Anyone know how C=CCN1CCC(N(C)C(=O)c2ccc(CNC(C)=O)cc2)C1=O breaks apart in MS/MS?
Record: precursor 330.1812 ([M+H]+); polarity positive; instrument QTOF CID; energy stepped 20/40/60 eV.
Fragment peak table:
ABUNDANT (> 30 %): 176.071 [C10H10NO2+]
LESS ABUNDANT (5–30 %): 330.181 [C18H24N3O3+], 134.060 [C8H8NO+], 106.065 [C7H8N+], 89.039 [C7H5+], 79.055 [C6H7+]
LOW ABUNDANCE (≤ 5 %): 148.076 [C9H10NO+], 116.050 [C8H6N+], 105.034 [C7H5O+], 77.039 [C6H5+]
CCS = 185.2
